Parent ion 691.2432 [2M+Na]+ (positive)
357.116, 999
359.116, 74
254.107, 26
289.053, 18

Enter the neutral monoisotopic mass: 334.1264. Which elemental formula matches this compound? C16H19FN4OS. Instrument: Bruker timsTOF Pro 2. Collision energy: 20/40/60 eV combined. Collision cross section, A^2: 254.5.
